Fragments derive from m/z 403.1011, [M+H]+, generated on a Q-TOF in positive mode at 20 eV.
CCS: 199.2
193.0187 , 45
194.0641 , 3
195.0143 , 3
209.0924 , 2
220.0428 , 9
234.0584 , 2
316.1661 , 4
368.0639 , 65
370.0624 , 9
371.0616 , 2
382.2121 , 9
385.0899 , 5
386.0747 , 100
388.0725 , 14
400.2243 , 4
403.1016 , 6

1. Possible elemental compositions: C17H18N6O2S2 (+1.4 ppm), C14H19FN6O3S2 (-1.5 ppm), C15H25Cl2FN2O3S (-2.2 ppm), C12H19F5O9 (-2.7 ppm), C15H9F3N10O (+6.3 ppm); 218 CHNOPSFCl formulas within 10 ppm
2. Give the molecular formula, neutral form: C17H18N6O2S2
3. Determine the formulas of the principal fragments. 386.0747 C17H16N5O2S2+; 385.0899 C17H17N6OS2+; 368.0639 C17H14N5OS2+; 220.0428 C11H10NO2S+; 193.0187 C7H5N4OS+
4. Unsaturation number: 12
5. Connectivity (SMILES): N(C(=O)CSc1ncnc2[nH]cnc12)c1sc2c(c1C(N)=O)CCC(C)C2
